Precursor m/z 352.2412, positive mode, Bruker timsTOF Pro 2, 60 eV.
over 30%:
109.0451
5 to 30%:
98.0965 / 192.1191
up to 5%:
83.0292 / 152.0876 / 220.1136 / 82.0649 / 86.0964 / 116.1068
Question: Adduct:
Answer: [M+H]+
Question: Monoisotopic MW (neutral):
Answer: 351.2322
Question: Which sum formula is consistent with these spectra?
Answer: C19H30FN3O2
Question: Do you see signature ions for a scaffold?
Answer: 109.0451 = fluorobenzyl
Question: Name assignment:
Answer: N-[3-(dimethylamino)-2-hydroxy-2-methylpropyl]-1-[(3-fluorophenyl)methyl]piperidine-3-carboxamide
Question: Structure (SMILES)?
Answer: CN(C)CC(C)(O)CNC(=O)C1CCCN(Cc2cccc(F)c2)C1
